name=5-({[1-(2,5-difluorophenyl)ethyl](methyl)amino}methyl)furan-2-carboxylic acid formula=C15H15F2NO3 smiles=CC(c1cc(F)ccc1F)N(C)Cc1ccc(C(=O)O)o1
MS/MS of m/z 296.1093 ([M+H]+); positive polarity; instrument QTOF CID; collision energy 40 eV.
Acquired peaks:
x=75.0238, ab=2; x=79.0190, ab=15; x=97.0293, ab=18; x=101.0394, ab=34; x=121.0457, ab=55; x=125.0241, ab=100, ion=C6H5O3+; x=141.0518, ab=73, ion=C8H7F2+
CCS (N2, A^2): 163.7
